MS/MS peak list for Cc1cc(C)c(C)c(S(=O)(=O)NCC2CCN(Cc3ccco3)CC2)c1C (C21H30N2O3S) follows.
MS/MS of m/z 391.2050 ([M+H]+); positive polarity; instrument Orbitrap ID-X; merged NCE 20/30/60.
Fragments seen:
tall	81.0332,391.2057
medium	53.0384,96.0805,105.0698,149.0235,287.1409
short	57.0698,126.0545,178.1234,202.1088,309.1640
